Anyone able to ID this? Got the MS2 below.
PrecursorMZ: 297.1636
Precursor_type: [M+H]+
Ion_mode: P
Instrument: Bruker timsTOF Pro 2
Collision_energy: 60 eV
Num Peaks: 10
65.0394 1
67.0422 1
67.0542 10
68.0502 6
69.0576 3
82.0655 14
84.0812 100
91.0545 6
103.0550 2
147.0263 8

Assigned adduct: [M+H]+. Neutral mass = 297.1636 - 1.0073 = 296.1563 Da.
Within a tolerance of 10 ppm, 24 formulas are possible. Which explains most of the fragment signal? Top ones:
C13H18F2N6 +0.8 ppm, 95%
C15H24N2O2S +1.6 ppm, 100%
C8H21FN8OS +6.8 ppm, 96%
C15H21FN2O3 +9.1 ppm, 95%
Of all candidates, C15H24N2O2S explains the product ions best (+1.6 ppm, RDBE 5).
Fragment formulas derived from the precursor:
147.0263 C9H7S+, loss of C6H18N2O2
84.0812 C5H10N+, loss of C10H15NO2S; tetrahydropyridinium (piperidine type)
82.0655 C5H8N+, loss of C10H17NO2S
68.0502 C4H6N+, loss of C11H19NO2S
67.0542 C5H7+, loss of C10H18N2O2S
Cleavage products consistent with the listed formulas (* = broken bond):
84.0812 *C1CCNCC1
82.0655 *C1CCNCC1
68.0502 *CCNCC*
Solution: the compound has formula C15H24N2O2S and SMILES CC(C)c1ccccc1S(=O)(=O)N(C)C1CCNCC1.
